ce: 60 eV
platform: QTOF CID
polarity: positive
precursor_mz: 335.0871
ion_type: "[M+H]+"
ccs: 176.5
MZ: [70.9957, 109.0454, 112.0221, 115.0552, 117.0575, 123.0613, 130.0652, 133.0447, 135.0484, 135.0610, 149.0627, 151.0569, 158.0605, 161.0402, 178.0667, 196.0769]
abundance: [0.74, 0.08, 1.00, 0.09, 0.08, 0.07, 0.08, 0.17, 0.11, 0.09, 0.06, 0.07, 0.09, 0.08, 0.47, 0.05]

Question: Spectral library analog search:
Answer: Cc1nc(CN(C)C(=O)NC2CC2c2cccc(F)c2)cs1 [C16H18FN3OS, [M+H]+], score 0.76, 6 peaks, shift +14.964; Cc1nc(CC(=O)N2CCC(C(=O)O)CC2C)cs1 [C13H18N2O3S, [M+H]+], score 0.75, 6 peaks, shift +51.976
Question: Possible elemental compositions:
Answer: C9H15FN8OS2 (+1.2 ppm), C14H9F3N6O (+2.5 ppm), C16H15FN2O3S (+3.2 ppm), C8H19FN4O5S2 (+5.2 ppm), C13H13F3N2O5 (+6.5 ppm); 99 CHNOPSFCl formulas within 10 ppm
Question: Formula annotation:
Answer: C16H15FN2O3S
Question: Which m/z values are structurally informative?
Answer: 109.0454 = fluorobenzyl
Question: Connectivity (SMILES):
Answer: Cc1nc(CC(=O)N2CCc3c(F)ccc(C(=O)O)c3C2)cs1
